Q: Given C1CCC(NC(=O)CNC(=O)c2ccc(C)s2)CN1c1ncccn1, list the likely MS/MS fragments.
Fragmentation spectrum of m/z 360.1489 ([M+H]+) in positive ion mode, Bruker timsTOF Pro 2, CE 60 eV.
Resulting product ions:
MZ = 125.006 134.072 162.103 108.056 97.011 79.029
intensity = 999 232 148 91 76 23
ann = [C6H5OS+] [C7H8N3+] [C9H12N3+] [C5H6N3+] [C5H5S+] [C4H3N2+]
